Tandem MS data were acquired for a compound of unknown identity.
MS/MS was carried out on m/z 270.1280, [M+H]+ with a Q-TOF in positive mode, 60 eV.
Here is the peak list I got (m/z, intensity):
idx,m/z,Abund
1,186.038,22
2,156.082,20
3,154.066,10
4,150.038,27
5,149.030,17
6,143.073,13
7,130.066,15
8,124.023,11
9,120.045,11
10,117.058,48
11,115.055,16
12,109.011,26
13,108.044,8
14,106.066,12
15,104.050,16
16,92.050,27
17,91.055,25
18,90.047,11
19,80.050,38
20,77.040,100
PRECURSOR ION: C12H20N3O2S+
FRAGMENTS: 150.038 C8H8NS+, 117.058 C8H7N+, 92.050 C6H6N+, 80.050 C5H6N+, 77.040 C6H5+
FORMULA: C12H19N3O2S
RDBE: 5
SMILES: CNS(=O)(=O)c1ccccc1N1CCC(N)CC1
NAME: 2-(4-aminopiperidin-1-yl)-N-methylbenzene-1-sulfonamide
